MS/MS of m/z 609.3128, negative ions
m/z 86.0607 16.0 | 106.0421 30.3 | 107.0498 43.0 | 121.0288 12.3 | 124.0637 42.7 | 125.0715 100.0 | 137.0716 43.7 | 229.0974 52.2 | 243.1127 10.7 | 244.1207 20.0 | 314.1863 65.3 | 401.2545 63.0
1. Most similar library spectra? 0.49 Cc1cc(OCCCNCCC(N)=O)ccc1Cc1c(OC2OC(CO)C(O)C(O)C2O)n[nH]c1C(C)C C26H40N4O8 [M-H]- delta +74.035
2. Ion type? [M+HCOO]-
3. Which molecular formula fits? C28H44N4O8
4. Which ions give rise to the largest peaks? 314.1863 C18H24N3O2-, 137.0716 C7H9N2O-, 125.0715 C6H9N2O-, 124.0637 C6H8N2O-, 107.0498 C7H7O-
5. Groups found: amide, alcohol, secondary amine, glycoside, benzene ring, pyrazole
6. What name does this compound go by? Mizagliflozin
7. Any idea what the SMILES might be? Cc1cc(OCCCNCC(C)(C)C(N)=O)ccc1Cc1c(OC2OC(CO)C(O)C(O)C2O)n[nH]c1C(C)C
8. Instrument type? Orbitrap ID-X
9. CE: NCE 60
